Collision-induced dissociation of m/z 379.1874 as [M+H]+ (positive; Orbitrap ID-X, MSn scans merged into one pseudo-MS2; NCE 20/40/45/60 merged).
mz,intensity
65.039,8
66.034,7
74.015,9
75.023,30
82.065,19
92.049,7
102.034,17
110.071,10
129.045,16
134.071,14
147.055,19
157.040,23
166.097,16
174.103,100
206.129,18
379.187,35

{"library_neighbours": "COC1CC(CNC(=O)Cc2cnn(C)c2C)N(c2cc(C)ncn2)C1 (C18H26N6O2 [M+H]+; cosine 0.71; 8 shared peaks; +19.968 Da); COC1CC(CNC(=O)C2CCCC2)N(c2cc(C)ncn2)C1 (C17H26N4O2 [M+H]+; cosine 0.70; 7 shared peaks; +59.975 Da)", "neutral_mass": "378.1804", "formula": "C20H22N6O2", "smiles": "COC1CC(CNC(=O)c2cnc3cnccc3c2)N(c2cc(C)ncn2)C1"}
